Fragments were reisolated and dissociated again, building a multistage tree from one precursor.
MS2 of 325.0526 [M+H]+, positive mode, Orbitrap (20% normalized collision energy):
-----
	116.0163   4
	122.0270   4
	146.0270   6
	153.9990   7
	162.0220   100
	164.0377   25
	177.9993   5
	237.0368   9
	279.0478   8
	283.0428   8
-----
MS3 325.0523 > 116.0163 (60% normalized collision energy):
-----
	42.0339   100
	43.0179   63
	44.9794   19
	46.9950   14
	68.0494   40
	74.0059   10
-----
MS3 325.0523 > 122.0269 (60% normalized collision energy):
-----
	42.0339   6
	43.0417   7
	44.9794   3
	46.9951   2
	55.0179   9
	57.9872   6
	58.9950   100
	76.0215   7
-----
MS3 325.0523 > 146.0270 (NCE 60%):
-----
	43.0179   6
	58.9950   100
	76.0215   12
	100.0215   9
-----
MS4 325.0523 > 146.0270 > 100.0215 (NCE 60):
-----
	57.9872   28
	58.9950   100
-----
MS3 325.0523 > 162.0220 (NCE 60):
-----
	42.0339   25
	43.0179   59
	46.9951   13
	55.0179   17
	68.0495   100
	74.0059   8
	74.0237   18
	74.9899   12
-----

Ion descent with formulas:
C10H17N2O6S2+ -(C6H11NO5S)-> C4H6NOS+
C10H17N2O6S2+ -(C7H9NO4S)-> C3H8NO2S+
C10H17N2O6S2+ -(C5H9NO4S)-> C5H8NO2S+ -(CH2O2)-> C4H6NS+
C10H17N2O6S2+ -(C5H9NO3S)-> C5H8NO3S+
1. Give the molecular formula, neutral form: C10H16N2O6S2
2. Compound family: Amino acids, peptides, and analogues
3. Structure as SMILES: CC(=O)NC(CSSCC(NC(C)=O)C(=O)O)C(=O)O
4. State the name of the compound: N,N'-Diacetyl-L-cystine
